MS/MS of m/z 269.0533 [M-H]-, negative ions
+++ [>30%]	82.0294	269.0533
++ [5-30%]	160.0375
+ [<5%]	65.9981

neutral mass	270.0616
formula	C12H9F3N2O2
name	leflunomide
smiles	Cc1oncc1C(=O)Nc1ccc(C(F)(F)F)cc1
instrument	Orbitrap ID-X
collision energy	20% (normalized)
